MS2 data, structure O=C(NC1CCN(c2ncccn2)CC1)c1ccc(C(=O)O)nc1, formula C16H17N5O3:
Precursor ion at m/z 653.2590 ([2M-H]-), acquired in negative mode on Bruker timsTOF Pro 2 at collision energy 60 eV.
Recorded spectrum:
**intense** 282.1368
**moderate** 78.0348 / 147.0676
**faint** 175.0868
